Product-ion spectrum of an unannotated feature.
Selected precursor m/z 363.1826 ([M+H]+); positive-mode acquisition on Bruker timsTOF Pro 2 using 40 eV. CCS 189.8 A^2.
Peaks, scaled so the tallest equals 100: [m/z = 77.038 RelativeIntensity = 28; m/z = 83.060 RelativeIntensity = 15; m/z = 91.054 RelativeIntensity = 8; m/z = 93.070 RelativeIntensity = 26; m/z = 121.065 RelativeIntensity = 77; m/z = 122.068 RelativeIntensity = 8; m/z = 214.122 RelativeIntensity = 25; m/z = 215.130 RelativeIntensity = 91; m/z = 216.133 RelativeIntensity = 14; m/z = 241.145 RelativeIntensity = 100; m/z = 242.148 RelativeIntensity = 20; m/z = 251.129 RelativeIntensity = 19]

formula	C21H22N4O2
smiles	n1[nH]c(-c2cc(C)ccc2NC(=O)C(C)Oc2ccccc2)nc1C1CC1
